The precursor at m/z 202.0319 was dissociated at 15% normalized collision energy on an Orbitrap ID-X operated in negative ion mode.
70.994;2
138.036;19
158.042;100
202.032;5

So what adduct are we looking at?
[M-H]-
Anyone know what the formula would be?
C8H7F2NO3
Exercise: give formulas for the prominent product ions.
158.042 C7H6F2NO-; 138.036 C7H5FNO-
2D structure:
O=C(O)c1oc(C2CC2)nc1C(F)F
